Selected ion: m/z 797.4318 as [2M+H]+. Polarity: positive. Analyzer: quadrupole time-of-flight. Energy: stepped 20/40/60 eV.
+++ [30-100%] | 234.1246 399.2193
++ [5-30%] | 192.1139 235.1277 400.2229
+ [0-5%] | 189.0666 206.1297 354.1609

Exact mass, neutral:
398.2118
Best-fit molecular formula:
C22H27FN4O2
Key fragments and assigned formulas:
399.2193 C22H28FN4O2+, 354.1609 C20H21FN3O2+
Enter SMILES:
CCN1C(=O)CCC(C(=O)N2CCc3cc(F)cc(C)c3C2)C1c1cnn(C)c1
